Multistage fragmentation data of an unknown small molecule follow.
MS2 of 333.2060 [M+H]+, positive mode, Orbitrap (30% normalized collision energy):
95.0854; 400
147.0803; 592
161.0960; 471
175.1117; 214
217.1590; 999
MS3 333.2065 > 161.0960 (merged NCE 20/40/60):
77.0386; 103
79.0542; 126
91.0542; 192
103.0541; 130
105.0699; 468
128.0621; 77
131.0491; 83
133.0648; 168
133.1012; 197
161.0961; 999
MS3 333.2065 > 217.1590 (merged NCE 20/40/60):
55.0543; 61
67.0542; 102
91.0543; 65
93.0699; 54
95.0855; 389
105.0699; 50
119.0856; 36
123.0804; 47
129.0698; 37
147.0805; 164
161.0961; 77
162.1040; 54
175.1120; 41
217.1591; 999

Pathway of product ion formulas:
C20H29O4+ -(C9H16O3)-> C11H13O+
C20H29O4+ -(C5H8O3)-> C15H21O+
Formula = C20H28O4
Class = Prenol lipids / Sesquiterpenoids
Smiles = CC(=CCO)C(=O)OC1CCC2=CC(=O)C(=C(C)C)CC2(C)C1C
